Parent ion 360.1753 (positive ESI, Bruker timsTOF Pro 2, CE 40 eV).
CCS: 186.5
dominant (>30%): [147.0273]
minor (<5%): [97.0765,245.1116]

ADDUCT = [M+H]+
FORMULA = C19H25N3O2S
PRECURSOR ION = C19H26N3O2S+
FRAGMENTS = 147.0273 C9H7S+, 97.0765 C5H9N2+
RDBE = 9
GROUPS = amide, tertiary amine, benzene ring, piperazine, morpholine, thiophene
SMILES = O=C(CN1CCN(Cc2csc3ccccc23)CC1)N1CCOCC1
